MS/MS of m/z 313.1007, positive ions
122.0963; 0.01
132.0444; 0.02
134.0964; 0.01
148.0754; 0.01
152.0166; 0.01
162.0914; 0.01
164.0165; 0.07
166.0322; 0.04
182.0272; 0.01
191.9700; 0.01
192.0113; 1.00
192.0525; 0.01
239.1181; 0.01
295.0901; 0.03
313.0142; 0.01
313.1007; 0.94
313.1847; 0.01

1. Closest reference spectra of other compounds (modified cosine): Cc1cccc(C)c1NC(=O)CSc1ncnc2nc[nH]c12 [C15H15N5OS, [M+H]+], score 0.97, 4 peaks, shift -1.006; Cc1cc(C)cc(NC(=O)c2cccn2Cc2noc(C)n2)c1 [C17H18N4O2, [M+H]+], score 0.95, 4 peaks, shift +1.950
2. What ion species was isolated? [M+H]+
3. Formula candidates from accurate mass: C15H10F2N6 (-0.2 ppm), C17H16N2O2S (+0.6 ppm), C12H19F3N2S2 (-2.4 ppm), C8H17ClN6O5 (-4.7 ppm); 28 CHNOPSFCl formulas within 5 ppm
4. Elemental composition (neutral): C17H16N2O2S
5. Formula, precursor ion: C17H17N2O2S+
6. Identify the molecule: 2-(1,3-benzoxazol-2-ylsulfanyl)-N-(3,5-dimethylphenyl)acetamide
7. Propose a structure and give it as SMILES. Cc1cc(C)cc(NC(=O)CSc2nc3ccccc3o2)c1
8. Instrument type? Orbitrap ID-X
9. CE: NCE 20%
